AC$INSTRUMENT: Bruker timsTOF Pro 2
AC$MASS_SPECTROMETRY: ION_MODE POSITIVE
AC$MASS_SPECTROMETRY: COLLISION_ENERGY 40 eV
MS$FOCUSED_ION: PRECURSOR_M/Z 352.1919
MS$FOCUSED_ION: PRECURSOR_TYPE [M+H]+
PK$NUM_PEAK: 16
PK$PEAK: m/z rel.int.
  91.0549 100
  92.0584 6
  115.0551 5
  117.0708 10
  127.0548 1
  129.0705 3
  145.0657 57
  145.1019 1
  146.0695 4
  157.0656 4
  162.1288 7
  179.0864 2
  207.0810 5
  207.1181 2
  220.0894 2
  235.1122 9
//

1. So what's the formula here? C22H25NO3
2. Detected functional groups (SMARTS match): amide; alcohol; benzene ring; furan
3. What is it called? 2-(1-benzofuran-2-yl)-N-benzyl-N-(2-hydroxy-2-methylpropyl)propanamide
4. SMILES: CC(C(=O)N(Cc1ccccc1)CC(C)(C)O)c1cc2ccccc2o1
